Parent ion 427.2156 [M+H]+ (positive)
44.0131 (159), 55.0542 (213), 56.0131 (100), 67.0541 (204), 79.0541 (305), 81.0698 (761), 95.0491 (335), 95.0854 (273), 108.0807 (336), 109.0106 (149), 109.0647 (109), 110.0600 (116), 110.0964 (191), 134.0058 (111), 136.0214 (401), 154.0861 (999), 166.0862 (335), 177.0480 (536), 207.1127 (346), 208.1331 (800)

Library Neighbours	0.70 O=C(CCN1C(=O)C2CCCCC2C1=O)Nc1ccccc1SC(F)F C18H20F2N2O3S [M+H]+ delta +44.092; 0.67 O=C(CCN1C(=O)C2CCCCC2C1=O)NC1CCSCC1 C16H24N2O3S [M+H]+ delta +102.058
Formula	C23H30N4O2S
Class	Diazinanes / Piperazines
Groups	imide; tertiary amine; benzene ring; piperazine
Smiles	s1nc(N2CCN(CCCCN3C(=O)C4CCCCC4C3=O)CC2)c2ccccc12
Name	Perospirone
Instrument	Orbitrap ID-X, MSn scans merged into one pseudo-MS2
Collision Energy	stepped or merged NCE 20/40/45/60
